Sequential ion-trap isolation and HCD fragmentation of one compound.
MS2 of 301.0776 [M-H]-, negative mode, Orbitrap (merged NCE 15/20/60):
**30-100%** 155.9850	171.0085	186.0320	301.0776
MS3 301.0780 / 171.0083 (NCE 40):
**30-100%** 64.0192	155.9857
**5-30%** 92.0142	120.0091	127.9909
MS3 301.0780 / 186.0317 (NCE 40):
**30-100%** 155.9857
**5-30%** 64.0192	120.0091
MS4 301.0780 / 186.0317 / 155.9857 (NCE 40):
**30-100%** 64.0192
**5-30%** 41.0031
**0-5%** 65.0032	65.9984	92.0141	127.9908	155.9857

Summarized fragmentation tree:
C13H18ClN2O2S-, minus C6H12NS gives C7H6ClNO2-
C13H18ClN2O2S-, minus C5H9NS gives C8H9ClNO2-, minus C2H6 gives C6H3ClNO2-
Which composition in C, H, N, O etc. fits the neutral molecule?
C13H19ClN2O2S
Compound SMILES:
COc1cc(NC(=S)NCC(C)C)c(OC)cc1Cl
